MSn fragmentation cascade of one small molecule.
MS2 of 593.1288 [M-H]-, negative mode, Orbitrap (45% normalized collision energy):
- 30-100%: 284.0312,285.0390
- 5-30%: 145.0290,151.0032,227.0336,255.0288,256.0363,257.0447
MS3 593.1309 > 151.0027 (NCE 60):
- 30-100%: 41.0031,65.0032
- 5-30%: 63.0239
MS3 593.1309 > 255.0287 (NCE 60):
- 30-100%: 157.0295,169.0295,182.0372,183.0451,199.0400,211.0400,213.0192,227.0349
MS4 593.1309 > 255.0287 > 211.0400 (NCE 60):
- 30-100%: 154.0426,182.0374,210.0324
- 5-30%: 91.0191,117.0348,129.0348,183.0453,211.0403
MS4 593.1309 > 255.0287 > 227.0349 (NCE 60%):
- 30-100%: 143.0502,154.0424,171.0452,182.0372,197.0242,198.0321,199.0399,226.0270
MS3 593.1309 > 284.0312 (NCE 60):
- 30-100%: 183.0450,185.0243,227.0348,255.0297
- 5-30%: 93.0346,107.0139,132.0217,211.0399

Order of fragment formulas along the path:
C30H25O13- -(C23H22O9)-> C7H3O4-
C30H25O13- -(C16H18O8)-> C14H7O5- -(CO2)-> C13H7O3-
C30H25O13- -(C16H18O8)-> C14H7O5- -(CO)-> C13H7O4-
C30H25O13- -(C15H17O7)-> C15H8O6-
formula: C30H26O13
class: Flavonoids / Flavonoid glycosides
name: Tiliroside
smiles: O=C(C=Cc1ccc(O)cc1)OCC1OC(Oc2c(-c3ccc(O)cc3)oc3cc(O)cc(O)c3c2=O)C(O)C(O)C1O
